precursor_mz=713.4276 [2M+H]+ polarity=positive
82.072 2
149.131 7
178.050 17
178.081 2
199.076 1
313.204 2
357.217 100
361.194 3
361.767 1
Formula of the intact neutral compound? C21H28N2O3
What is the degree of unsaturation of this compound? 9
Which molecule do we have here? N-[(adamantan-1-yl)methyl]-4-(carbamoylmethoxy)-N-methylbenzamide
Which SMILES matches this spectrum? CN(CC12CC3CC(CC(C3)C1)C2)C(=O)c1ccc(OCC(N)=O)cc1
MS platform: Bruker timsTOF Pro 2
Which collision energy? 60 eV
CCS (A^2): 276.9
